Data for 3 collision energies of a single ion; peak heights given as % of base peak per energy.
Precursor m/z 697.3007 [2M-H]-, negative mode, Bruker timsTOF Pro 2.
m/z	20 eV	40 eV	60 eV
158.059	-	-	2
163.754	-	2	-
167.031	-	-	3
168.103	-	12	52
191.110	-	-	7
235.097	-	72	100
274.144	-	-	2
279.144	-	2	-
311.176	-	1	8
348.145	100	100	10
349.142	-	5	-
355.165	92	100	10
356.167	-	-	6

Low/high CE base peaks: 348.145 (C18H22NO6-) / 235.097 (C13H15O4-).
1. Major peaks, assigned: 348.145 C18H22NO6-, 235.097 C13H15O4-
2. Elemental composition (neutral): C18H23NO6
3. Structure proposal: c1cc(OC2CCCC2)c(OC)cc1C(=O)N1CCOCC1C(=O)O
